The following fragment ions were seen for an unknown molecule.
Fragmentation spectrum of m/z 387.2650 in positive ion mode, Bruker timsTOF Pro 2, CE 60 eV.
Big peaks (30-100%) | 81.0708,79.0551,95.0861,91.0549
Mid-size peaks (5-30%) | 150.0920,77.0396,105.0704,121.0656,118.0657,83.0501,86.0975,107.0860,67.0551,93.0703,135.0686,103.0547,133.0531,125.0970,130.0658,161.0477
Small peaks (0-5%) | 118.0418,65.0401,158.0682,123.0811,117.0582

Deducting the [M+H]+ adduct from the precursor gives 387.2650 - 1.0073 = 386.2577 Da.
Accurate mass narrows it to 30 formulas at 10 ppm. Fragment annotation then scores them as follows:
C23H34N2O3 +2.0 ppm, 98%
C17H35N6O2P +4.7 ppm, 98%
C16H31FN8O2 +6.0 ppm, 99%
Fragments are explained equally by C23H34N2O3 and C16H31FN8O2; identified formula C23H34N2O3 (+2.0 ppm, RDBE 8).
Consistent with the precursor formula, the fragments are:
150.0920 C9H12NO+, loss of C14H23NO2
95.0861 C7H11+, loss of C16H24N2O3
91.0549 C7H7+, loss of C16H28N2O3; benzyl/tropylium
81.0708 C6H9+, loss of C17H26N2O3
79.0551 C6H7+, loss of C17H28N2O3
Structure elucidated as COc1ccccc1C(CNC(=O)C1(C2CC2)CCOCC1)N1CCCCC1; its formula is C23H34N2O3.
